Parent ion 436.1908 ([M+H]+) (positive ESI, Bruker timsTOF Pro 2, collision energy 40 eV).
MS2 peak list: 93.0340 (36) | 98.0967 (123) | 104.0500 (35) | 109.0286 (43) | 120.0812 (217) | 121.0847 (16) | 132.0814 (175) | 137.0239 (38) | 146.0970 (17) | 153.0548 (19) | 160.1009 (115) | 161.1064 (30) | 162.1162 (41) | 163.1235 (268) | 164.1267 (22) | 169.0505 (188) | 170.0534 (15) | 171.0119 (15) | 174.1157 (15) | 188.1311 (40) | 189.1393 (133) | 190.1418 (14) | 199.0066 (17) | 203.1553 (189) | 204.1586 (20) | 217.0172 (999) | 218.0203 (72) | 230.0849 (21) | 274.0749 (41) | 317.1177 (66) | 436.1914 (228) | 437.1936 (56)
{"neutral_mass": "435.1828", "precursor_ion": "C21H30N3O5S+", "fragments": "217.0172 C8H9O5S+, 203.1553 C13H19N2+, 189.1393 C12H17N2+, 163.1235 C10H15N2+, 160.1009 C10H12N2+, 132.0814 C9H10N+, 120.0812 C8H10N+, 98.0967 C6H12N+", "formula": "C21H29N3O5S", "rdbe": "9", "groups": "ester, methoxy, tertiary amine, aniline nitrogen, sulfonamide, benzene ring, piperazine", "smiles": "CCc1oc(C(=O)OC)cc1S(=O)(=O)NCC(C)N1CCN(c2ccccc2)CC1"}
